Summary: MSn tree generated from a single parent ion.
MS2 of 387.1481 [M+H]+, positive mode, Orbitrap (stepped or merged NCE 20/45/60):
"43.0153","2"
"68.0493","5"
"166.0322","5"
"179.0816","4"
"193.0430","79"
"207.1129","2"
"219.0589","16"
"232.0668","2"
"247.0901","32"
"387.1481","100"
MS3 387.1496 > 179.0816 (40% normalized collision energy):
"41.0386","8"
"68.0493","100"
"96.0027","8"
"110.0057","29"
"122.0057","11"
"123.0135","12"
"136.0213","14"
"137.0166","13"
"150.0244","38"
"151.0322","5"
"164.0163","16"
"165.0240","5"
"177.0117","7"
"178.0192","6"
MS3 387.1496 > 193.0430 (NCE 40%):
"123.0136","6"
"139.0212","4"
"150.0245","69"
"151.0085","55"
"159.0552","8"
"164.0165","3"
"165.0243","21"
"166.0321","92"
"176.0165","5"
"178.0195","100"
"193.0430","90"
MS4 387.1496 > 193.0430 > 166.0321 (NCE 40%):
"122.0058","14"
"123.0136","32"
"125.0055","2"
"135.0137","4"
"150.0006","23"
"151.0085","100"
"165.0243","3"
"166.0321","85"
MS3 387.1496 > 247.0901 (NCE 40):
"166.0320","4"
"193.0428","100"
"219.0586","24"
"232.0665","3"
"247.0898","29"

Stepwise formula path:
C19H23N4O3S+ -(C10H12N2OS)-> C9H11N2O2+
C19H23N4O3S+ -(C10H14N2O2)-> C9H9N2OS+ -(CHN)-> C8H8NOS+
C19H23N4O3S+ -(C6H8N2O2)-> C13H15N2OS+
Elemental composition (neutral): C19H22N4O3S
Deduced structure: COc1ccc2sc(N3CCC(N4CC(=O)N(C5CC5)C4=O)CC3)nc2c1
